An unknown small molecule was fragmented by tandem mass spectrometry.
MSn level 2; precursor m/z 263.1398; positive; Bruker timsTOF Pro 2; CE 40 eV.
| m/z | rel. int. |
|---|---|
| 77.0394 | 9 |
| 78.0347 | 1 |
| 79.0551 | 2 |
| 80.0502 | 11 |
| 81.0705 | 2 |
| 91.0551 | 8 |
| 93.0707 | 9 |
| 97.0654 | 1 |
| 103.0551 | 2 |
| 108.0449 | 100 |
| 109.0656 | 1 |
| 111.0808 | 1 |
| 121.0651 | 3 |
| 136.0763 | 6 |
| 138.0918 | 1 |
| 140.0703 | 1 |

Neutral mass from [M+H]+: 263.1398 - 1.0073 = 262.1325 Da.
Accurate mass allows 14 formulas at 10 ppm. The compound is C14H18N2O3 (+3.0 ppm, 7 rings plus double bonds).
Peak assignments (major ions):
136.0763 C8H10NO+, loss of C6H9NO2
108.0449 C6H6NO+, loss of C8H13NO2
93.0707 C7H9+, loss of C7H10N2O3
91.0551 C7H7+, loss of C7H12N2O3
80.0502 C5H6N+, loss of C9H13NO3
77.0394 C6H5+, loss of C8H14N2O3
Substructure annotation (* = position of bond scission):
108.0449 *C(=O)c1cccn1C
80.0502 *c1cccn1C
Best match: Cn1cccc1C(=O)N1CCC2(CC1)CC2C(=O)O [C14H18N2O3]
